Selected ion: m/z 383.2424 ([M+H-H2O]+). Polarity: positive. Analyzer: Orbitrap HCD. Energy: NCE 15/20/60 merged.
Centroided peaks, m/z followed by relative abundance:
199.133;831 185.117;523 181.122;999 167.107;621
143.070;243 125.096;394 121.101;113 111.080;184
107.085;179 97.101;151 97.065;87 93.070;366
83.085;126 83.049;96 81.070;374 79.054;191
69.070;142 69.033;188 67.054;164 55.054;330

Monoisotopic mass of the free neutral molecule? 400.2461
Deduce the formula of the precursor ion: C21H35O6+
Label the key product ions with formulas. 199.133 C11H19O3+, 185.117 C10H17O3+, 181.122 C11H17O2+, 167.107 C10H15O2+, 125.096 C8H13O+
Give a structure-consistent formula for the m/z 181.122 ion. C11H17O2+
Which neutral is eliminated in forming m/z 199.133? C10H16O3
Best-fit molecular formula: C21H36O7
From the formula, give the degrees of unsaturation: 4
Can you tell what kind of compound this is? Dicarboxylic acids and derivatives
Biosynthetic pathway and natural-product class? Polyketides / Polyethers / Macrotetrolides
Q: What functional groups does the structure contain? carboxylic acid; ester; alcohol
Name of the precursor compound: Bonactin
Putative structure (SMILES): CCC(O)CC1CCC(C(C)C(=O)OC(C)CC2CCC(C(C)C(=O)O)O2)O1
Which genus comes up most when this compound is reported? Streptomyces
